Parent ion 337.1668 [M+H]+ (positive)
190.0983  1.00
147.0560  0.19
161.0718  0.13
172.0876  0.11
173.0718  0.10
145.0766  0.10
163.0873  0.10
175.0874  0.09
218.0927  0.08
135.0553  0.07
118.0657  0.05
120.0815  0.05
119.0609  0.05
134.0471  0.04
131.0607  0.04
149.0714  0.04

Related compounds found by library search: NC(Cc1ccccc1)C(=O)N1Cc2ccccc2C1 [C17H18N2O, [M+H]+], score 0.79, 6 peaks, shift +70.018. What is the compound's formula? C19H20N4O2. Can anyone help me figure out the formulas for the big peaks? 190.0983 C10H12N3O+; 161.0718 C9H9N2O+; 147.0560 C8H7N2O+. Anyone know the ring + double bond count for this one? 12. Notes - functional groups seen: amide, lactam, benzene ring, pyridine, piperazine. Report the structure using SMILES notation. CC1CN(c2ncccc2C(=O)N2CCc3ccccc32)CC(=O)N1. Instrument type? Bruker timsTOF Pro 2. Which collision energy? 40 eV. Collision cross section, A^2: 180.2.
